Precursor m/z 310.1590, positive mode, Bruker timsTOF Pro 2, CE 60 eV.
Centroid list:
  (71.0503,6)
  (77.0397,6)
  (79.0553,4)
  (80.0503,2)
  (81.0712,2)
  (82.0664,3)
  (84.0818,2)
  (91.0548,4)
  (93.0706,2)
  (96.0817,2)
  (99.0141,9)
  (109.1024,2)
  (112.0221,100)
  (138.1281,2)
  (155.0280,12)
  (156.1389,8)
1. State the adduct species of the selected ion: [M+H]+
2. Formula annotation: C15H23N3O2S
3. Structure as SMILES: O=C(NCCc1nccs1)N1CCC(C2CCCO2)CC1
